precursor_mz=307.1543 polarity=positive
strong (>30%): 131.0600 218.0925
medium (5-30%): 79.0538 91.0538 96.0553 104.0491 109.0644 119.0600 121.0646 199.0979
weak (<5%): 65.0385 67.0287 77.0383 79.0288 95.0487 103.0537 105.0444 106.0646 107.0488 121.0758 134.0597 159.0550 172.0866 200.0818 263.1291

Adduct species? [M+H]+. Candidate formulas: C17H22O5 (+1.0 ppm), C11H15FN10 (+1.6 ppm), C18H26S2 (-1.9 ppm), C8H16F2N10O (-2.1 ppm), C18H18N4O (-3.4 ppm); 13 CHNOPSFCl formulas within 5 ppm. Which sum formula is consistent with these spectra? C18H18N4O. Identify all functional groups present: amide; benzene ring. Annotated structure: c1cc(-n2nc(C(=O)N(C)c3ccccc3)nc2C)ccc1C. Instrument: Orbitrap ID-X. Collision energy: NCE 60%.
